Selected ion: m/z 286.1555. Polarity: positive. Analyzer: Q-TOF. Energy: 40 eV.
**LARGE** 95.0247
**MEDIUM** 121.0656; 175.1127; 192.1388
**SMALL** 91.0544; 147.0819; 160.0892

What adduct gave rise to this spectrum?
[M+H]+
Neutral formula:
C16H19N3O2
What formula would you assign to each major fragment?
192.1388 C12H18NO+, 121.0656 C8H9O+, 95.0247 C4H3N2O+
Marker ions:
121.0656 = methoxybenzyl; 91.0544 = benzyl/tropylium
Which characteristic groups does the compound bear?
amide; methoxy; benzene ring; pyrrolidine; pyrazole
Annotation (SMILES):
c1cc(CC2CCN(C(=O)c3cc[nH]n3)C2)ccc1OC
